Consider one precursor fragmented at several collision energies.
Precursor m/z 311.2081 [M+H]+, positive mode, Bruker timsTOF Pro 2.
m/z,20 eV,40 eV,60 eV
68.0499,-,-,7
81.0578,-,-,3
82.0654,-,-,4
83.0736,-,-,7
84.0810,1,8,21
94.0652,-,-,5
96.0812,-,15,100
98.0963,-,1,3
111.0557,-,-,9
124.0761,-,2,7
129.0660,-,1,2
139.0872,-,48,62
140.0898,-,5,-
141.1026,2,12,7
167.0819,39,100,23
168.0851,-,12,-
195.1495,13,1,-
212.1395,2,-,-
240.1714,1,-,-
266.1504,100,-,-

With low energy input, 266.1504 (C13H20N3O3+) is the prominent product ion; with high energy input, 96.0812 (C6H10N+) is.
{"fragments": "266.1504 C13H20N3O3+; 195.1495 C11H19N2O+; 167.0819 C8H11N2O2+; 141.1026 C7H13N2O+; 139.0872 C7H11N2O+; 96.0812 C6H10N+; 84.0810 C5H10N+", "formula": "C15H26N4O3", "name": "3-ethyl-1-{2-[2-(pyrrolidine-1-carbonyl)piperidin-1-yl]acetyl}urea", "smiles": "CCNC(=O)NC(=O)CN1CCCCC1C(=O)N1CCCC1"}
